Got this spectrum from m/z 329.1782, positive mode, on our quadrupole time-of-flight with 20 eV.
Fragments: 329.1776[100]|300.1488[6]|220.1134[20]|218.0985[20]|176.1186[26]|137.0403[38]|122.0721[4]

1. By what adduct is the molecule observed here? [M+H]+
2. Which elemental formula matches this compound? C18H21FN4O
3. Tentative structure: Cc1cccc(C(=O)N2CCC(n3ncc4c3CNC4)CC2)c1F
4. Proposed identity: 1-(2-fluoro-3-methylbenzoyl)-4-{1H,4H,5H,6H-pyrrolo[3,4-c]pyrazol-1-yl}piperidine
